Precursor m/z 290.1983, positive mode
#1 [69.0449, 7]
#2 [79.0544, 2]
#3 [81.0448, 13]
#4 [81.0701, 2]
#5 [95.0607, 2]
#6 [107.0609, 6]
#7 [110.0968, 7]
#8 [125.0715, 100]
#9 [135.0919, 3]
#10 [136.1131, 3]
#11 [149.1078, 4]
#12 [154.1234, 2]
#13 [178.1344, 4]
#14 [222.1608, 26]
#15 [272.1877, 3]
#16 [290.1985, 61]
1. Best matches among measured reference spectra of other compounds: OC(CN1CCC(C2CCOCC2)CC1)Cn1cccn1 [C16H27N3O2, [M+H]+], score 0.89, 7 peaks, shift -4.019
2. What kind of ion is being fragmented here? [M+H]+
3. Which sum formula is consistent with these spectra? C15H23N5O
4. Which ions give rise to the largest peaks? 222.1608 C12H20N3O+, 178.1344 C10H16N3+, 149.1078 C9H13N2+, 125.0715 C6H9N2O+, 110.0968 C7H12N+, 107.0609 C6H7N2+, 81.0448 C4H5N2+, 69.0449 C3H5N2+
5. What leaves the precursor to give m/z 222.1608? C3H4N2
6. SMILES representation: OC(CN1CCC(Cn2cccn2)CC1)Cn1cccn1
7. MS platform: Bruker timsTOF Pro 2
8. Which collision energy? 20/40/60 eV combined
9. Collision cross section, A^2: 165.6
